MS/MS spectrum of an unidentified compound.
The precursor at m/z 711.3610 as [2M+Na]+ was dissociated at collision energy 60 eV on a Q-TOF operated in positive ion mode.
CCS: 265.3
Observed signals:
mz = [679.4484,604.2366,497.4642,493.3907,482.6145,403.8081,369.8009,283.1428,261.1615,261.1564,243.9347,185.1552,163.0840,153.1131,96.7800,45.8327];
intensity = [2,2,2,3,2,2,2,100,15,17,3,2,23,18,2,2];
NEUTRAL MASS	344.1848
FRAGMENTS	283.1428 C15H20N2NaO2+; 163.0840 C7H12N2NaO+; 153.1131 C7H13N4+
FORMULA	C18H24N4O3
NAME	2-(2,5-dimethylphenoxy)-1-[4-methyl-3-(3-methyl-1,2,4-oxadiazol-5-yl)piperazin-1-yl]ethan-1-one
SMILES	c1(C)ccc(C)c(OCC(=O)N2CCN(C)C(c3nc(C)no3)C2)c1
